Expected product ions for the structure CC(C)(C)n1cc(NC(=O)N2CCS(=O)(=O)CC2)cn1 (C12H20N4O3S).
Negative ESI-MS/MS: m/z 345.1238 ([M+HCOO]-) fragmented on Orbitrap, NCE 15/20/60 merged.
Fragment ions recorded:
**Major** 299.1182, 134.0278, 63.9620
**Moderate** 108.0200, 81.0328
**Minor** 235.1563, 138.1034, 64.9698, 44.9978, 41.9981
